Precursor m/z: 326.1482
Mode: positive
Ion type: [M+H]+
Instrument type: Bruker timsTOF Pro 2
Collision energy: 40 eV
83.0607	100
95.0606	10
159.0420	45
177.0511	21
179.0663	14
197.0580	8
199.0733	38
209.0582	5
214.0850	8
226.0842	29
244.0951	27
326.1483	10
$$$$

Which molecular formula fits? C16H18F3N3O. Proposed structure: Cn1cncc1CN1CC(O)CC1c1cccc(C(F)(F)F)c1.
